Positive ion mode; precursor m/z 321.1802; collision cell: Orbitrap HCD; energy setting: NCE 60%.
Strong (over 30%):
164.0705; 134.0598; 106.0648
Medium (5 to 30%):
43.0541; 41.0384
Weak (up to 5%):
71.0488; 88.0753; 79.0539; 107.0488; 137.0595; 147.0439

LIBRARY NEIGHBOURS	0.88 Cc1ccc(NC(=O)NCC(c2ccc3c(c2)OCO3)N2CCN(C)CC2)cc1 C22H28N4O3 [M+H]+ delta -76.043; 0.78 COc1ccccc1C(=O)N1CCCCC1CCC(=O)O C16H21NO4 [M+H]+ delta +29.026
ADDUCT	[M+H]+
FORMULA	C17H24N2O4
FRAGMENTS	164.0705 C9H10NO2+, 134.0598 C8H8NO+, 106.0648 C7H8N+, 71.0488 C4H7O+, 43.0541 C3H7+, 41.0384 C3H5+
SMILES	CC(C)C(=O)NCC(c1ccc2c(c1)OCO2)N1CCOCC1
